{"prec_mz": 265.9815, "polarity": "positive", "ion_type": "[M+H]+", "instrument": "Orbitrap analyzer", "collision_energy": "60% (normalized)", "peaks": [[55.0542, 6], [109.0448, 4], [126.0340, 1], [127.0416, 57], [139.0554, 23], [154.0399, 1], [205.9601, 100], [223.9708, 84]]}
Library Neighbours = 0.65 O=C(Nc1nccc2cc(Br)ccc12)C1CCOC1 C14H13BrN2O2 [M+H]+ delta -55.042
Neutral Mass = 264.9738
Formula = C11H8BrNO2
Groups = ester; methoxy; benzene ring; pyridine; aryl bromide
Smiles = COC(=O)c1ccc2c(Br)cccc2n1
